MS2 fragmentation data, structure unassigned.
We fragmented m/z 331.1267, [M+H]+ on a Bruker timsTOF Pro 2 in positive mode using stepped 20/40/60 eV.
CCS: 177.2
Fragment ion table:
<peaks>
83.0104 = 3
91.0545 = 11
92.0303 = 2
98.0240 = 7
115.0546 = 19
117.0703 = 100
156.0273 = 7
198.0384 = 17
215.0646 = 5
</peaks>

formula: C15H17F3N2O3
smiles: O=C(CCNC(=O)OCC(F)(F)F)NC1CCc2ccccc21
